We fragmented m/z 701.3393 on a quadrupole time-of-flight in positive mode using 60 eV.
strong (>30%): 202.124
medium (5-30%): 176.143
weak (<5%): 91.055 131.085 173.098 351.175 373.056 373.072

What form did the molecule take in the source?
[2M+H]+
Molecular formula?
C18H26N2O3S
Any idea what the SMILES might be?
O=C(NC1CCCS(=O)(=O)C1)N1CCCCC1Cc1ccccc1
Name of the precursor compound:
2-benzyl-N-(1,1-dioxo-1lambda6-thian-3-yl)piperidine-1-carboxamide
